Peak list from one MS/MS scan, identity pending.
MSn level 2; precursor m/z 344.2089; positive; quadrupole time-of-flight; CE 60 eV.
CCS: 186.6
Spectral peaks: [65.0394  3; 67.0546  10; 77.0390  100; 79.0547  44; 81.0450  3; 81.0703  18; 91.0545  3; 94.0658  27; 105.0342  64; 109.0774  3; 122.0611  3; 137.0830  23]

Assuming [M+H]+, what neutral mass results? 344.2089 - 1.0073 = 343.2016 Da.
Taking C18H25N5O2 from the 28 candidates at 10 ppm (+2.3 ppm error, RDBE 9).
Fragment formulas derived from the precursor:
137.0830 C6H9N4+, loss of C12H17NO2
105.0342 C7H5O+, loss of C11H21N5O; benzoyl
94.0658 C6H8N+, loss of C12H18N4O2
79.0547 C6H7+, loss of C12H19N5O2
77.0390 C6H5+, loss of C12H21N5O2; phenyl
67.0546 C5H7+, loss of C13H19N5O2
65.0394 C5H5+, loss of C13H21N5O2
Record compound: N-{1-[2-(3-hydroxy-3-methylbutyl)-2H-1,2,3,4-tetrazol-5-yl]cyclopentyl}benzamide [C18H25N5O2] CC(C)(O)CCn1nnc(C2(NC(=O)c3ccccc3)CCCC2)n1
